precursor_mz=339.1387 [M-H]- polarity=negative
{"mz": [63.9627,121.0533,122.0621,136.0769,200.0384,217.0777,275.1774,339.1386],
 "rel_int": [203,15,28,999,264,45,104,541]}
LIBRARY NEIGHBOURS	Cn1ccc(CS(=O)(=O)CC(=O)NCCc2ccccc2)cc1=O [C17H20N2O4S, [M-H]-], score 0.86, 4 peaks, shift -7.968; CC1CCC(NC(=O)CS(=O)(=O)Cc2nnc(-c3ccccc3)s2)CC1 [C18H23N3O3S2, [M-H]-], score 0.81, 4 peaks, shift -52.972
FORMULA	C16H24N2O4S
RDBE	6
SMILES	Cn1ccc(CS(=O)(=O)CC(=O)NCC2CCCCC2)cc1=O
NAME	N-(cyclohexylmethyl)-2-[(1-methyl-2-oxo-1,2-dihydropyridin-4-yl)methanesulfonyl]acetamide
INSTRUMENT	Bruker timsTOF Pro 2
COLLISION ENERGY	20 eV
CCS	182.8
